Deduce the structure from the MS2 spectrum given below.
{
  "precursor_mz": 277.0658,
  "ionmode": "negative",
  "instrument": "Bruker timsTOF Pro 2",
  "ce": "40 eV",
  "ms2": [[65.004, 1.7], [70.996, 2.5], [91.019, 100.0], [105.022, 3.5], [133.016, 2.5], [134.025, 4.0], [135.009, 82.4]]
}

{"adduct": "[M-H]-", "formula": "C13H14N2O3S", "smiles": "Cc1nc(C)c(CNC(=O)c2c(O)cccc2O)s1", "name": "N-[(2,4-dimethyl-1,3-thiazol-5-yl)methyl]-2,6-dihydroxybenzamide"}
